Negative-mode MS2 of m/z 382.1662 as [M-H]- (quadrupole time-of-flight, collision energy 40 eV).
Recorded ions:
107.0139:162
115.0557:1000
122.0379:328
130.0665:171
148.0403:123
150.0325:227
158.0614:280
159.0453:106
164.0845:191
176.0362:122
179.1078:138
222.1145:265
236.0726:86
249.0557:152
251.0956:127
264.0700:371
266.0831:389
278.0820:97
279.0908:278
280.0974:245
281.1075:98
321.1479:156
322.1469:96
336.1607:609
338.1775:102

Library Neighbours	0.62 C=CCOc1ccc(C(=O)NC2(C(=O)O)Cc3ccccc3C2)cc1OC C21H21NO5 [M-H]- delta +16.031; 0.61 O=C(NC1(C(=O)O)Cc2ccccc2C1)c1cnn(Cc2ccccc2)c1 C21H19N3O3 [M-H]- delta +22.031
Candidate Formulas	C22H25NO5 (+0.5 ppm), C15H31ClN3O4P (-1.6 ppm), C18H21N7O3 (+7.5 ppm); 70 CHNOPSFCl formulas within 10 ppm
Formula	C22H25NO5
Fragments	336.1607 C21H22NO3-; 280.0974 C17H14NO3-; 279.0908 C17H13NO3-; 266.0831 C16H12NO3-; 222.1145 C12H16NO3-; 158.0614 C10H8NO-; 122.0379 C7H6O2-; 115.0557 C9H7-
Smiles	COc1cc(C(=O)NC2(C(=O)O)Cc3ccccc3C2)ccc1OCC(C)C
Name	2-[3-methoxy-4-(2-methylpropoxy)benzamido]-2,3-dihydro-1H-indene-2-carboxylic acid
